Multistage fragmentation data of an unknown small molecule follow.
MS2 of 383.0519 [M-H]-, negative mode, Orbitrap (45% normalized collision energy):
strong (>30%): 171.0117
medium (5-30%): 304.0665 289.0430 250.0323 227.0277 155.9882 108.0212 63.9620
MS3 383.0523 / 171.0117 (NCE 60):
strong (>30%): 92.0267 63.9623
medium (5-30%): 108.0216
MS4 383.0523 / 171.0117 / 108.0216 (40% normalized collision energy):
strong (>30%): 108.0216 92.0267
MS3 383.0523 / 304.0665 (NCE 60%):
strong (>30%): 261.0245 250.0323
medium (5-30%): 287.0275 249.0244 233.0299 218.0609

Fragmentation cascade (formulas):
C19H15N2O3S2-, minus C12H8N2S gives C7H7O3S-
Question: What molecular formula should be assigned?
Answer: C19H16N2O3S2
Question: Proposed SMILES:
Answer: COc1ccc(S(=O)(=O)Nc2cc(-c3csc(C#N)c3)ccc2C)cc1
